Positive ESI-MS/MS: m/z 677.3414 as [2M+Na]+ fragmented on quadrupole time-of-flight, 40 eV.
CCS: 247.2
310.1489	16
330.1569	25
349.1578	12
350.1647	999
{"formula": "C16H23F2N3O2", "precursor_ion": "C32H46F4N6NaO4+"}
